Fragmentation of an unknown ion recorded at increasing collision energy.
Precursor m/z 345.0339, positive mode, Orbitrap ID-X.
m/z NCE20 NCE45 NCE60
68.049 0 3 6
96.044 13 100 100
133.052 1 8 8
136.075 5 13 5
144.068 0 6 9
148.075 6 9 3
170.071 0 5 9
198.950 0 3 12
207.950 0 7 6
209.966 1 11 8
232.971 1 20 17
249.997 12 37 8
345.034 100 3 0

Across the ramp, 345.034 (C15H14BrN4O+) is the base peak at the low end and 96.044 (C5H6NO+) at the high end.
1. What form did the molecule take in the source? [M+H]+
2. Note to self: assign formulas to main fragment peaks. 249.997 C10H9BrN3+, 232.971 C10H6BrN2+, 209.966 C7H5BrN3+, 136.075 C8H10NO+, 96.044 C5H6NO+
3. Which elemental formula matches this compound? C15H13BrN4O
4. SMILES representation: N#Cc1cc(Br)cnc1N1CC(COc2cccnc2)C1
5. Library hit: 5-bromo-2-{3-[(pyridin-3-yloxy)methyl]azetidin-1-yl}pyridine-3-carbonitrile
